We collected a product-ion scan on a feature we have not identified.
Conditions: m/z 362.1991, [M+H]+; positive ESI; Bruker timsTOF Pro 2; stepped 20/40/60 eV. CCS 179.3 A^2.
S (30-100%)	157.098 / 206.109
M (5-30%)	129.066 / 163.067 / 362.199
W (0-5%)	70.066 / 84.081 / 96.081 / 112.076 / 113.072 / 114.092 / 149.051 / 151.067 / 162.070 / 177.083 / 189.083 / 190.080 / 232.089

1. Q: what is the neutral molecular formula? C18H24FN5O2
2. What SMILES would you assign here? N(CC1CNCCCO1)C(=O)N1CCN(c2cccc(F)c2C#N)CC1
3. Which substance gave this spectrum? 4-(2-cyano-3-fluorophenyl)-N-[(1,4-oxazepan-2-yl)methyl]piperazine-1-carboxamide
